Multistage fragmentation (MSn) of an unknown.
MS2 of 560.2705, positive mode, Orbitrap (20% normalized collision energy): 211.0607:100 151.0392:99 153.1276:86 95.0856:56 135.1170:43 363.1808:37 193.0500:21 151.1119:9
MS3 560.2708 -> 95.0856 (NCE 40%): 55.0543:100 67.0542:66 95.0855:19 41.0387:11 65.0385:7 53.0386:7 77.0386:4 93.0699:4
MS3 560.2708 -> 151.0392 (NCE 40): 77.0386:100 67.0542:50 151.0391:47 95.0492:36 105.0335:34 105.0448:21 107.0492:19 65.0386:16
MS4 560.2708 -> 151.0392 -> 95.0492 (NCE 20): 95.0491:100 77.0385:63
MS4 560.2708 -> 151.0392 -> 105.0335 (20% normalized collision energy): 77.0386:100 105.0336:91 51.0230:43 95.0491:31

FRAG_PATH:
C26H42NO12+ -(C18H35NO9)-> C8H7O3+ -(C2O2)-> C6H7O+
C26H42NO12+ -(C18H35NO9)-> C8H7O3+ -(CH2O2)-> C7H5O+
Adduct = [M+NH4]+
Formula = C26H38O12
Np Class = Terpenoids > Monoterpenoids
Smiles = C1C2OC(=O)C3=COC(OC4OC(CO)C(O)C(O)C4O)C(=CC)C3CC(=O)OCC(C2C)C1C(C)CO
Name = Jasminin
Reported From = Jasminum mesnyi, Jasminum sambac, Jasminum fluminense, Jasminum azoricum
